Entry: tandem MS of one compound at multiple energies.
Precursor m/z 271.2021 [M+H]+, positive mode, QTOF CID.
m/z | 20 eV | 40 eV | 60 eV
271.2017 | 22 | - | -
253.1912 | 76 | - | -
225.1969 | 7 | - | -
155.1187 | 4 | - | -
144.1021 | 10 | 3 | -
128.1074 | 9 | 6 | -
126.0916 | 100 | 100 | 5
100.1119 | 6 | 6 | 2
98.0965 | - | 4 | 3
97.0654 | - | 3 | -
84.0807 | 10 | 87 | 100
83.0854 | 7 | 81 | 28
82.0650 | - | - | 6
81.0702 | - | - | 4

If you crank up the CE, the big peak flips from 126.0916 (C7H12NO+) to 84.0807 (C5H10N+).
Fragments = 253.1912 C14H25N2O2+; 126.0916 C7H12NO+; 84.0807 C5H10N+; 83.0854 C6H11+
Formula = C14H26N2O3
Name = 2-{[(2,2-dimethylpyrrolidine-1-carbonyl)amino]methyl}-2-ethylbutanoic acid
Smiles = CCC(CC)(CNC(=O)N1CCCC1(C)C)C(=O)O
